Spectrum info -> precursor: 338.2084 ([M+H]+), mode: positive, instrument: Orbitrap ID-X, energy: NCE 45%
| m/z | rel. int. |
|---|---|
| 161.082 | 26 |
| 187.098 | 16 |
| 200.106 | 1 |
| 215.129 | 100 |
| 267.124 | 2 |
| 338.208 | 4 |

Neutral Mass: 337.2015
Formula: C18H23N7
Smiles: Cc1cnc(N(C)C2CCCN(c3ncnc4c3ccn4C)C2)nc1
